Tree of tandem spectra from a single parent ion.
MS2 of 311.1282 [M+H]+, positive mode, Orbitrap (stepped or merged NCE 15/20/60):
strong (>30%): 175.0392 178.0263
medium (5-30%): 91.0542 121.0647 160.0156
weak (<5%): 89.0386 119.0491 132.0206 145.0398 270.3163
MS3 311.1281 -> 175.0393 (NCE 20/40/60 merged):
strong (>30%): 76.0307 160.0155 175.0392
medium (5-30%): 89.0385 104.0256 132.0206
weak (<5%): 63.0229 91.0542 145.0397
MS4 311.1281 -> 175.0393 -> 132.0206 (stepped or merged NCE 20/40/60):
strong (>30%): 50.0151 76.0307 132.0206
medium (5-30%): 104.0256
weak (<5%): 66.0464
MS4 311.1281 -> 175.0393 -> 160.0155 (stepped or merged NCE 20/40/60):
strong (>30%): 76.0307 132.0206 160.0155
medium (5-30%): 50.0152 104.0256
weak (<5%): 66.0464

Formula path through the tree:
C19H19O4+ -(C9H12O)-> C10H7O3+ -(C2H3O)-> C8H4O2+
C19H19O4+ -(C9H12O)-> C10H7O3+ -(CH3)-> C9H4O3+
Formula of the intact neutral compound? C19H18O4. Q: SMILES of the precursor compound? COc1c(C(=O)CC(OC)c2ccccc2)ccc2occc12. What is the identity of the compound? Ovalitenin B.
